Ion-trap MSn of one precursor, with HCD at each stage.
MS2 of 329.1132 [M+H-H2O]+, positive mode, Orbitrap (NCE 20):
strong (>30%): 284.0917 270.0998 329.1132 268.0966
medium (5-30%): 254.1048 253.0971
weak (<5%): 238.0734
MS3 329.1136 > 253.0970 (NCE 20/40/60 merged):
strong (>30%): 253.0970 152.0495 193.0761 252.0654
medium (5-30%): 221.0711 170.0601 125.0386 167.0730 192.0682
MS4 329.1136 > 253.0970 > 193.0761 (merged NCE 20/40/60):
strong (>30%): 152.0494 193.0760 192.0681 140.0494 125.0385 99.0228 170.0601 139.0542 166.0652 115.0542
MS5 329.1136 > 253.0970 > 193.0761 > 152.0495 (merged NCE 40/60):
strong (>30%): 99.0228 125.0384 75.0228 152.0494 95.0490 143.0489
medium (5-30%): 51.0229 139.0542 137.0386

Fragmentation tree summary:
C17H17N2O5+ -(C2H4O3)-> C15H13N2O2+ -(C2H4O2)-> C13H9N2+ -(C2H3N)-> C11H6N+
- Empirical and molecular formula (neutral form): C17H18N2O6
- Assigned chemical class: Organoheterocyclic compounds > Pyridines and derivatives > Hydropyridines
- Propose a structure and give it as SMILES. COC(=O)C1=C(C)NC(C)=C(C(=O)OC)C1c1ccccc1[N+](=O)[O-]
- Name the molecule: nifedipine
